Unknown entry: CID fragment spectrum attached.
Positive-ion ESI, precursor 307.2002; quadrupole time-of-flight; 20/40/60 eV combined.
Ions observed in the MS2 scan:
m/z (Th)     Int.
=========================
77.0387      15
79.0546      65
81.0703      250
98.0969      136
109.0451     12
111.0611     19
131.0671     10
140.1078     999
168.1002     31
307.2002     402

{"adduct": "[M+H]+", "formula": "C15H25F3N2O", "smiles": "CC(=O)NC1CCC(NC2CCC(C(F)(F)F)CC2)CC1"}
